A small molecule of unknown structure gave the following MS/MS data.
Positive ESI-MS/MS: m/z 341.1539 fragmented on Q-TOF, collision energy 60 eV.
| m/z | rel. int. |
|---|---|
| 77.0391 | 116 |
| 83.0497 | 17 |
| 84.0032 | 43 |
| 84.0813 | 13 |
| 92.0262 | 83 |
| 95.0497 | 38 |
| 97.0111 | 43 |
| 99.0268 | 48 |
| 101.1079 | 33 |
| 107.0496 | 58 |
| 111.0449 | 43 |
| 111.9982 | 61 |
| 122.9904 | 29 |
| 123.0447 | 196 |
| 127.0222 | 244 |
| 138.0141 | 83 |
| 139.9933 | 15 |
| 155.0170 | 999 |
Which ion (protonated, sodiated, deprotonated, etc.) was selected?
[M+H]+
Molecular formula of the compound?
C16H24N2O4S
Report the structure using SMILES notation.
COc1ccc(S(=O)(=O)CC(C)C(=O)N2CCNCC2C)cc1
Compound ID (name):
3-(4-methoxybenzenesulfonyl)-2-methyl-1-(2-methylpiperazin-1-yl)propan-1-one
